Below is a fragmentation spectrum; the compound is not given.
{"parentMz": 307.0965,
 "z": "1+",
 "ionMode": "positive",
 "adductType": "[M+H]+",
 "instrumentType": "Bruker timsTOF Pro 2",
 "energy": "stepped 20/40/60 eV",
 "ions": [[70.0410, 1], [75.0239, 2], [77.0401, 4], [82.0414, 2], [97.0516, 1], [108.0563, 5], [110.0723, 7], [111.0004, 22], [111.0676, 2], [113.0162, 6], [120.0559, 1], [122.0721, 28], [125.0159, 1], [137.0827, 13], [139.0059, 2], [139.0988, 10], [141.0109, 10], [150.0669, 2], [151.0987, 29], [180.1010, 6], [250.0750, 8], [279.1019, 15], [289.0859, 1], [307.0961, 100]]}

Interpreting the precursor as [M+H]+ gives M = 307.0965 - 1.0073, i.e. 306.0892 Da.
62 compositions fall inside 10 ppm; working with C14H15ClN4O2 (+2.8 ppm; RDBE 9).
Explaining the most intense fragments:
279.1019 C13H16ClN4O+, loss of carbon monoxide (CO)
151.0987 C7H11N4+, loss of C7H5ClO2
137.0827 C6H9N4+, loss of C8H7ClO2
122.0721 C6H8N3+, loss of C8H8ClNO2
111.0004 C6H4Cl+, loss of C8H12N4O2
Cleaved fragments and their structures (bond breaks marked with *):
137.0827 *NCc1nncn1C1CC1
122.0721 *Cc1nncn1C1CC1
111.0004 *c1ccc(Cl)cc1
Spectrum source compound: O=C(COc1ccc(Cl)cc1)NCc1nncn1C1CC1, C14H15ClN4O2.
